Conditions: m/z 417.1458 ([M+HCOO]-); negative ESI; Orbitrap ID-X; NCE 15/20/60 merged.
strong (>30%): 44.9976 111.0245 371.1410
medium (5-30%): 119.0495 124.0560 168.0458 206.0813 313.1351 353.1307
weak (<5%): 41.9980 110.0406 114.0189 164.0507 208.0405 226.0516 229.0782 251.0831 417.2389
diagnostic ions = 41.9980 = cyanate
formula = C20H21FN2O4
rdbe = 11
groups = amide; benzene ring; morpholine; aryl fluoride
smiles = O=C(COc1ccc(F)cc1)NCC(=O)N1CCOC(c2ccccc2)C1
